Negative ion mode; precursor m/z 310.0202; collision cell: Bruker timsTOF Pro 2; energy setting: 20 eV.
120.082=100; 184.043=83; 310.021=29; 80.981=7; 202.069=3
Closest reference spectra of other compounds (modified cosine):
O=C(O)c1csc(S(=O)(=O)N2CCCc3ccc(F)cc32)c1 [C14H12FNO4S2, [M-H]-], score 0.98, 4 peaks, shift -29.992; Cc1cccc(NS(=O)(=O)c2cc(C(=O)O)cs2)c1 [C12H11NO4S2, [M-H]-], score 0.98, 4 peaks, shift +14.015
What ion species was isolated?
[M-H]-
Determine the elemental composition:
C13H13NO4S2
Fragment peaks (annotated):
184.043 C8H10NO2S-, 120.082 C8H10N-, 80.981 C4HS-
Candidate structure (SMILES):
Cc1cccc(NS(=O)(=O)c2cc(C(=O)O)cs2)c1C
